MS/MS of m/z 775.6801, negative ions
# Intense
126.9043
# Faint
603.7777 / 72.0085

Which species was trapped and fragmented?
[M-H]-
Formula:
C15H11I4NO4
Fragment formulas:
126.9043 I-; 72.0085 C2H2NO2-
Are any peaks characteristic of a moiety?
126.9043 = iodide
Ring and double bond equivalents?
9
Functional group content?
carboxylic acid, phenol, primary amine, benzene ring
Molecular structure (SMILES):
NC(Cc1cc(I)c(Oc2cc(I)c(O)c(I)c2)c(I)c1)C(=O)O
What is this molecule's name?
D-Thyroxine
Organisms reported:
Homo sapiens
Instrument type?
Orbitrap ID-X
Which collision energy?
NCE 20
